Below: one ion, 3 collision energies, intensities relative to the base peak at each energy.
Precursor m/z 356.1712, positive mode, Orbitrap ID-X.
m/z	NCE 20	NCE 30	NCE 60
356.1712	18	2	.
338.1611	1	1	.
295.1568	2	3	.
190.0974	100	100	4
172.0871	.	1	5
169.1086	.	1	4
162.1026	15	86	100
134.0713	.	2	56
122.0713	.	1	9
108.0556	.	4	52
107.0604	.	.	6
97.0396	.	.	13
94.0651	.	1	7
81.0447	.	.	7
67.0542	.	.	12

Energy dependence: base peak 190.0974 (C10H12N3O+) at low CE -> 162.1026 (C9H12N3+) at high CE.
Adduct: [M+H]+
Fragments: 190.0974 C10H12N3O+; 162.1026 C9H12N3+; 134.0713 C7H8N3+; 108.0556 C5H6N3+; 67.0542 C5H7+
Formula: C18H21N5O3
Smiles: COC(=O)Nc1ccc(NC(=O)C2CCCN(c3cnccn3)C2)cc1
